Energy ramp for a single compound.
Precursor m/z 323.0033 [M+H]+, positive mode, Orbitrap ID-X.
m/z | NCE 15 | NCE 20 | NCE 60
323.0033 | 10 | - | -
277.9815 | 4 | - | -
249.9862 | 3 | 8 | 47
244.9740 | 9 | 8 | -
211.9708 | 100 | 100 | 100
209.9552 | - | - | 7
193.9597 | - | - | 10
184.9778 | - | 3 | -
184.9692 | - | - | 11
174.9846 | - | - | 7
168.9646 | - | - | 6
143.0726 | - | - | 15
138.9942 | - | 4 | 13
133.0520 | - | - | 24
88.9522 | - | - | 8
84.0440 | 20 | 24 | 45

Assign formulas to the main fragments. 249.9862 C11H9BrNO+; 211.9708 C8H7BrNO+; 143.0726 C10H9N+; 133.0520 C8H7NO+; 84.0440 C4H6NO+. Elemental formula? C13H11BrN2O3. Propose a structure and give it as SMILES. O=C1CCC(N2Cc3c(Br)cccc3C2=O)C(=O)N1.
